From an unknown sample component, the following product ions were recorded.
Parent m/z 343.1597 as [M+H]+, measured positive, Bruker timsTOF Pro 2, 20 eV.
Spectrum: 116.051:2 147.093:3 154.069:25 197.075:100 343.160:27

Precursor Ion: C18H23N4OS+
Formula: C18H22N4OS
Rdbe: 10
Groups: nitrile; urea; benzene ring; thiazole
Smiles: CN(Cc1ccc(C#N)cc1)C(=O)NCc1csc(C(C)(C)C)n1
